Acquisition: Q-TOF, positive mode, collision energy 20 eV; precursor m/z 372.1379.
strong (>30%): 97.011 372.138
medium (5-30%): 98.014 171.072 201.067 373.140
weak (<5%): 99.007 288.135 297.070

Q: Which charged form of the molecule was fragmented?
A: [M+H]+
Q: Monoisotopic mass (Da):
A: 371.1304
Q: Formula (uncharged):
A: C19H21N3O3S
Q: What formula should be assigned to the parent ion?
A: C19H22N3O3S+
Q: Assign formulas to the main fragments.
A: 201.067 C11H9N2O2+, 171.072 C8H13NOS+, 97.011 C5H5S+
Q: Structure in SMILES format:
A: CCn1nc(C(=O)N(CCOC)Cc2cccs2)c2ccccc2c1=O
